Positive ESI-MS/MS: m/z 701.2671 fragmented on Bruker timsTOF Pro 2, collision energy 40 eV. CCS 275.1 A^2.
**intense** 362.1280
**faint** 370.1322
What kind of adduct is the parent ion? [2M+Na]+
Q: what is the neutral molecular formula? C19H18FN3O2
Fragment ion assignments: 362.1280 C19H18FN3NaO2+
